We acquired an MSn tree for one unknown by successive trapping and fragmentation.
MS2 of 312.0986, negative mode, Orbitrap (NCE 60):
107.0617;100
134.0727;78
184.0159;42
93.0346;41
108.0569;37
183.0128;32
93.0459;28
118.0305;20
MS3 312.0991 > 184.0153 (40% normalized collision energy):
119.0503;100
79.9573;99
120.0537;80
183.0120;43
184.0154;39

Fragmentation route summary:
C16H14N3O4- -(C7H12O2)-> C9H2N3O2-
Adduct: [M-H]-
Formula: C16H15N3O4
Name: 4-(6-methylpyrimidine-4-carbonyl)-2,3,4,5-tetrahydro-1,4-benzoxazepine-5-carboxylic acid
Smiles: Cc1cc(C(=O)N2CCOc3ccccc3C2C(=O)O)ncn1
